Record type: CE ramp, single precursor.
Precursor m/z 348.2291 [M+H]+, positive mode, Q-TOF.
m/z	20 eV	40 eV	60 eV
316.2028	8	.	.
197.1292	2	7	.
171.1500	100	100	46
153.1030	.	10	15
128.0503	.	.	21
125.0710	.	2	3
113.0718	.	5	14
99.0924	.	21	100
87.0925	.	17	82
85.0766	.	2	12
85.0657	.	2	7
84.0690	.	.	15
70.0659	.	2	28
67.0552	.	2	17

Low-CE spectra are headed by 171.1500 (C9H19N2O+); high-CE spectra are headed by 99.0924 (C5H11N2+).
fragments: 171.1500 C9H19N2O+; 153.1030 C8H13N2O+; 128.0503 C9H6N+; 113.0718 C5H9N2O+; 99.0924 C5H11N2+; 87.0925 C4H11N2+; 85.0766 C4H9N2+; 84.0690 C4H8N2+
formula: C19H29N3O3
smiles: COC(CNC(=O)N1CCN(C2CCOCC2)CC1)c1ccccc1
